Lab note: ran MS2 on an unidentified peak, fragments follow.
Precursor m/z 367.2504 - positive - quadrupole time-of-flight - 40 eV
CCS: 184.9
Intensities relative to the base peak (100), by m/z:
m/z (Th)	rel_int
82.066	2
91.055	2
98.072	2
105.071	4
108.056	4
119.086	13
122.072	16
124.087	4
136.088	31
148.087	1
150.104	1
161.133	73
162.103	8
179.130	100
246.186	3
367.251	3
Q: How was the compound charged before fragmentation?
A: [M+H]+
Q: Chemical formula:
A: C22H30N4O
Q: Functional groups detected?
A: amide, aniline nitrogen, benzene ring
Q: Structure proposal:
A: CC(C)Cc1ccc(C(C)C(=O)N2CCCN(c3cccnn3)CC2)cc1
